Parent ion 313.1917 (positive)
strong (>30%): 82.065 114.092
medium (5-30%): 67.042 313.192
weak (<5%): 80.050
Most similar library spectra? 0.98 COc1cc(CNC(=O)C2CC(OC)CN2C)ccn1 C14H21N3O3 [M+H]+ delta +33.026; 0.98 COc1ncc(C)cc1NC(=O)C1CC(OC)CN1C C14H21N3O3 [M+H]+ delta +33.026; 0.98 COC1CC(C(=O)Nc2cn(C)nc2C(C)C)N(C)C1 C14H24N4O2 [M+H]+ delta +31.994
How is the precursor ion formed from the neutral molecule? [M+H]+
Which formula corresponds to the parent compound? C19H24N2O2
Which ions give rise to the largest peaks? 114.092 C6H12NO+, 82.065 C5H8N+, 67.042 C4H5N+
Tentative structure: c1cccc2cc(CCNC(=O)C3CC(OC)CN3C)ccc12
Instrument: Bruker timsTOF Pro 2
Collision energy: stepped 20/40/60 eV
Collision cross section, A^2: 172.5
